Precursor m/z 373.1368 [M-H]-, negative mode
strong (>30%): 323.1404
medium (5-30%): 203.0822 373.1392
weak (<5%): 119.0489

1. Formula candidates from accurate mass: C20H20F2N2O3 (-0.3 ppm), C10H27ClN8OS2 (+0.8 ppm), C15H26N4O3S2 (-1.5 ppm), C14H26Cl2F2N4O (-2.9 ppm), C13H25F2N2O6P (+6.0 ppm); 102 CHNOPSFCl formulas within 10 ppm
2. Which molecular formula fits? C20H20F2N2O3
3. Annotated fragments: 323.1404 C19H19N2O3-, 203.0822 C11H11N2O2-
4. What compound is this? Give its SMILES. CC(NC(=O)c1ccccc1N1CCCC1=O)c1ccccc1OC(F)F
5. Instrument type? Bruker timsTOF Pro 2
6. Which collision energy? 20 eV
7. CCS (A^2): 182.4
